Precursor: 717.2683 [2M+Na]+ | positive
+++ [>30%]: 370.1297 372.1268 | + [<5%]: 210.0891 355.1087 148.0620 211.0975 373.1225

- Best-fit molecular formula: C18H22ClN3O2
- Instrument: Bruker timsTOF Pro 2
- Which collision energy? 20/40/60 eV combined
- Collision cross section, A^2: 264.4
